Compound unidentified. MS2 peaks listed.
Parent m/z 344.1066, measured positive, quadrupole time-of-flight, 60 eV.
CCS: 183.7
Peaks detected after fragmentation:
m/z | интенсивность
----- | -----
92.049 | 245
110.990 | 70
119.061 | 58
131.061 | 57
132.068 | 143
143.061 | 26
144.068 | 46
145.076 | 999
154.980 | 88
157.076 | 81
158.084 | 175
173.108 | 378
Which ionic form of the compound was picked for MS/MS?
[M+H]+
Elemental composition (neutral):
C17H17N3O3S
Please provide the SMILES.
CCn1c(CCNC(=O)c2ccc(C(=O)O)s2)nc2ccccc21
